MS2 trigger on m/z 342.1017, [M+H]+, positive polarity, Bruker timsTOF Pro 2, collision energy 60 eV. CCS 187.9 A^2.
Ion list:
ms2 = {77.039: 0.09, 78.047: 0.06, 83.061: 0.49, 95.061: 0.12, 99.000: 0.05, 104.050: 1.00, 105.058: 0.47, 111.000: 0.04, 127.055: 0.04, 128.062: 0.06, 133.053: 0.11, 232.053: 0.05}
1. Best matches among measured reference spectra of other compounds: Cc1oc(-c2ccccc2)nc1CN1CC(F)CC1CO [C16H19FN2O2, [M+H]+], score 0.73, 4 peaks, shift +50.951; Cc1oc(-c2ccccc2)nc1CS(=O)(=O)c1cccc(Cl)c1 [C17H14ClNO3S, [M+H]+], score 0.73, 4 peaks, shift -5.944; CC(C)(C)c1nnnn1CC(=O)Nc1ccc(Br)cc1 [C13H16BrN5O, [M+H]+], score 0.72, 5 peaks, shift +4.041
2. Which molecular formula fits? C18H16ClN3O2
3. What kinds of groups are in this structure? amide, benzene ring, imidazole, aryl chloride
4. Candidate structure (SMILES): Cc1nccn1CC(=O)Nc1ccc(Oc2ccccc2Cl)cc1
5. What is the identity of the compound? N-[4-(2-chlorophenoxy)phenyl]-2-(2-methyl-1H-imidazol-1-yl)acetamide
